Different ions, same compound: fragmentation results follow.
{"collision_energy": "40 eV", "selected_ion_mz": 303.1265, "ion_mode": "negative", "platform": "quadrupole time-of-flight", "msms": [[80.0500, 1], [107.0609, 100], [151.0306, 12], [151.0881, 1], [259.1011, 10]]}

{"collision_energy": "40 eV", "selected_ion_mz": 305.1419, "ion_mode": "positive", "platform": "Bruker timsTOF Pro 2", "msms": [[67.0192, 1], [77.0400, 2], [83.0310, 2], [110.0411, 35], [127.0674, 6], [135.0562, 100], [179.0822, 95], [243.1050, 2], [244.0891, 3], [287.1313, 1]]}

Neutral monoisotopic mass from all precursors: 304.1338 from 303.1265 as [M-H]-; 304.1346 from 305.1419 as [M+H]+.
Which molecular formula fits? C15H17FN4O2
Peak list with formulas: from the [M-H]- precursor, 259.1011 C13H12FN4O-, 107.0609 C6H7N2-
Any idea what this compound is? rac-(5R,7S)-N-[(5-fluoropyridin-2-yl)methyl]-5,7-dimethyl-1H,4H,5H,7H-pyrano[3,4-c]pyrazole-3-carboxamide
Proposed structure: CC1Cc2c(C(=O)NCc3ccc(F)cn3)n[nH]c2C(C)O1
